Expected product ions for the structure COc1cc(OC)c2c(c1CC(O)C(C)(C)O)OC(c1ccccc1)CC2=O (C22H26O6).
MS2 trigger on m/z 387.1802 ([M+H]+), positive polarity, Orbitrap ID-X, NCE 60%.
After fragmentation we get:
247.0965 : 0.02 "C14H15O4+"; 211.0608 : 0.02; 207.0656 : 0.07 "C11H11O4+"; 205.0500 : 0.03 "C11H9O4+"; 193.0499 : 1.00 "C10H9O4+"; 181.0499 : 0.06 "C9H9O4+"; 179.0343 : 0.04 "C9H7O4+"; 163.0392 : 0.50 "C9H7O3+"; 135.0443 : 0.10 "C8H7O2+"; 131.0494 : 0.05 "C9H7O+"; 103.0543 : 0.05 "C8H7+"; 79.0543 : 0.03 "C6H7+"
